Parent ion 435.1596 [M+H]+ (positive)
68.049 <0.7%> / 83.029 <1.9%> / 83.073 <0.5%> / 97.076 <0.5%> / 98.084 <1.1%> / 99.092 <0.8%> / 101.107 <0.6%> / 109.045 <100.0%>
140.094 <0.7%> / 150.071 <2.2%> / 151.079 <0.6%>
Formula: C21H24ClFN4O3
Fragments: 109.045 C7H6F+
Diagnostic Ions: 109.045 = fluorobenzyl
Class: Benzenoids > Benzene and substituted derivatives > N-phenylureas
Smiles: CC1CN(Cc2ccc(F)cc2)CCN1C(=O)COc1ccc(Cl)cc1NC(N)=O
Instrument: Orbitrap ID-X
Collision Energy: 60% (normalized)
